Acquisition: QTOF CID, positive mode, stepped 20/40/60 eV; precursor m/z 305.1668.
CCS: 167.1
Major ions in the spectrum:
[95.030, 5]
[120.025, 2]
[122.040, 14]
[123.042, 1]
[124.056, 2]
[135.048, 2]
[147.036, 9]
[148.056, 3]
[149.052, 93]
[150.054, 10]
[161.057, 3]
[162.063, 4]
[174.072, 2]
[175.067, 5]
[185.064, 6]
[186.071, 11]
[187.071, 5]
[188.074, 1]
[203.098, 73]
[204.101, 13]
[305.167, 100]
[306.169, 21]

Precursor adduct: [M+H]+. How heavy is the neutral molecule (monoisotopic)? 304.1587. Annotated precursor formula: C17H22FN2O2+. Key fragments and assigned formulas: 203.098 C12H12FN2+, 149.052 C8H6FN2+, 122.040 C7H5FN+. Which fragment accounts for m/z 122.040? C7H5FN+. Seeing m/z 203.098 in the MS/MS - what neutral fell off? C5H10O2. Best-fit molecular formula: C17H21FN2O2. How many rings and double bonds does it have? 8. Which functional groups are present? aniline nitrogen, nitrile, benzene ring, piperidine, aryl fluoride. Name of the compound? 5-fluoro-2-{4-[(oxolan-3-yl)methoxy]piperidin-1-yl}benzonitrile. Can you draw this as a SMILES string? N#Cc1cc(F)ccc1N1CCC(OCC2CCOC2)CC1.
